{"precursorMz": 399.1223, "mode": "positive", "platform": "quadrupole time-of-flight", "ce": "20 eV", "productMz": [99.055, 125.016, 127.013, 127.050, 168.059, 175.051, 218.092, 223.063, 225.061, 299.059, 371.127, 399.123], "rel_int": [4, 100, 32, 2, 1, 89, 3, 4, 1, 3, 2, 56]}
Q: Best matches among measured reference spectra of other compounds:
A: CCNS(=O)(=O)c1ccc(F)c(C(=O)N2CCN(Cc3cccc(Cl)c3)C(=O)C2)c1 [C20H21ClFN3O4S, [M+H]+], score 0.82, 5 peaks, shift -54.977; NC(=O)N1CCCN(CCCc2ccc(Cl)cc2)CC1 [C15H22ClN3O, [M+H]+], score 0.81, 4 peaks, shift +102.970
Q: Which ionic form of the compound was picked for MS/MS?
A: [M+H]+
Q: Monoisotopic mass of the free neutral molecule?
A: 398.1146
Q: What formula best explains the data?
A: C20H19ClN4O3
Q: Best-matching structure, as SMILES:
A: Cn1c(=O)[nH]c2ccc(C(=O)N3CCN(Cc4ccc(Cl)cc4)C(=O)C3)cc21
